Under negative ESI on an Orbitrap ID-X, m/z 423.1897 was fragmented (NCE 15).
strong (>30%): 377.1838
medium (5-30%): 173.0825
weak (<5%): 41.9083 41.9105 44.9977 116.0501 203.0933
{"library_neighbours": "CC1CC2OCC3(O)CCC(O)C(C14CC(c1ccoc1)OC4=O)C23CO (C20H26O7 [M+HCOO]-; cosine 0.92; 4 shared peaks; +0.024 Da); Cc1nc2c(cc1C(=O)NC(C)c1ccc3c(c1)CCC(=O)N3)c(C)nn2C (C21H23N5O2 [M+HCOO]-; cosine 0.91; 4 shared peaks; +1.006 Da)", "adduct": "[M+HCOO]-", "candidate_formulas": "C19H22N8O (-0.4 ppm), C9H28F2N10S2 (+1.9 ppm), C16H31FN4OS2 (-2.2 ppm), C10H28ClFN8O4 (+2.4 ppm); 29 CHNOPSFCl formulas within 5 ppm", "formula": "C19H22N8O", "fragments": "377.1838 C19H21N8O-, 173.0825 C9H9N4-", "smiles": "Cc1ccc(-c2nnn(CC(=O)NC3CCCN(c4cccnn4)C3)n2)cc1"}
